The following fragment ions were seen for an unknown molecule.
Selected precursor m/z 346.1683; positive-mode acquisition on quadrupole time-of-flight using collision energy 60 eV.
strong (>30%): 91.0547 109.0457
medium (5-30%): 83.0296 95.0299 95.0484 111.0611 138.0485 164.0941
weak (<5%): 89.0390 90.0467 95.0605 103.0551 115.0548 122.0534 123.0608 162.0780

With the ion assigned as [M+H]+, the free molecule has mass 346.1683 - 1.0073 = 345.1610.
Formula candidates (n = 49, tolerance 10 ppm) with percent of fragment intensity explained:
C14H21F2N5O3 -0.6 ppm, 100%
C15H25FN3O3P -2.1 ppm, 100%
C17H20FN5O2 +2.7 ppm, 100%
C12H21ClFN9 +5.1 ppm, 100%
C12H18F3N9 -7.8 ppm, 100%
The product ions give C17H20FN5O2 and C12H18F3N9 the same support; formula: C17H20FN5O2 (+2.7 ppm, RDBE 10).
The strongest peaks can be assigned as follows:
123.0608 C8H8F+, loss of C9H13N5O2
122.0534 C8H7F+, loss of C9H14N5O2
111.0611 C7H8F+, loss of C10H13N5O2
109.0457 C7H6F+, loss of C10H15N5O2; fluorobenzyl
95.0299 C6H4F+, loss of C11H17N5O2
91.0547 C7H7+, loss of C10H14FN5O2; benzyl/tropylium
89.0390 C7H5+, loss of C10H16FN5O2
Structural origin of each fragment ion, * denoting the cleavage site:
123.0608 *Cc1ccc(C*)c(F)c1
122.0534 *Cc1ccc(C*)c(F)c1
95.0299 *c1ccc(*)c(F)c1
Everything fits Cc1nc2ncnn2c(NCc2ccc(COCCO)c(F)c2)c1C, a C17H20FN5O2 molecule.
